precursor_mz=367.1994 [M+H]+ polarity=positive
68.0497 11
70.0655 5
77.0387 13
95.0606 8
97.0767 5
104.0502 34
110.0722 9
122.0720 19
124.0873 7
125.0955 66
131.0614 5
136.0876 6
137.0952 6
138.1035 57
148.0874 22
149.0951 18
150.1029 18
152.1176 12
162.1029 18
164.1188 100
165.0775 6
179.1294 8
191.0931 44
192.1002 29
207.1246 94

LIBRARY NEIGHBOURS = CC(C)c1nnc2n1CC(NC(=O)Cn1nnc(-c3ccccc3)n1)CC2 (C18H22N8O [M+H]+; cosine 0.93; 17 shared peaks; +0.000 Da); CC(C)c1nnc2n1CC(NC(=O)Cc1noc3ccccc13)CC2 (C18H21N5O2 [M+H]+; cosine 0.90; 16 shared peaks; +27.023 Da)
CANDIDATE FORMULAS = C18H22N8O (+1.3 ppm), C17H27ClN6O (-3.7 ppm), C17H34O4S2 (+6.2 ppm), C16H30O9 (+8.6 ppm); 50 CHNOPSFCl formulas within 10 ppm
FORMULA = C18H22N8O
FRAGMENTS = 207.1246 C10H15N4O+; 191.0931 C9H11N4O+; 164.1188 C9H14N3+; 162.1029 C9H12N3+; 150.1029 C8H12N3+; 148.0874 C8H10N3+; 138.1035 C7H12N3+; 122.0720 C6H8N3+
DIAGNOSTIC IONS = 77.0387 = phenyl
RDBE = 12
SMILES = CC(C)c1nc2n(n1)CC(NC(=O)Cn1nnc(-c3ccccc3)n1)CC2
INSTRUMENT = Bruker timsTOF Pro 2
COLLISION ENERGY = 60 eV
CCS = 181.9
